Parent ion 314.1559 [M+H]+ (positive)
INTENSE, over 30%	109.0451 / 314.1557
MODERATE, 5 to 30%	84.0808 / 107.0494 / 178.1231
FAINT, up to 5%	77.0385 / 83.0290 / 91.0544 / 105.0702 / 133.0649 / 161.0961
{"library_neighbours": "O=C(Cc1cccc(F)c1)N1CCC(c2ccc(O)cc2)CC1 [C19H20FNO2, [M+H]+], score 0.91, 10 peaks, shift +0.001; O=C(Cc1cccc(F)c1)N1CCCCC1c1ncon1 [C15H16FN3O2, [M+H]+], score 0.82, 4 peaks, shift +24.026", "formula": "C19H20FNO2", "rdbe": "10", "smiles": "O=C(Cc1ccccc1F)N1CCC(c2ccc(O)cc2)CC1", "name": "2-(2-fluorophenyl)-1-[4-(4-hydroxyphenyl)piperidin-1-yl]ethan-1-one", "instrument": "Bruker timsTOF Pro 2", "collision_energy": "stepped 20/40/60 eV", "ccs": "177.2"}
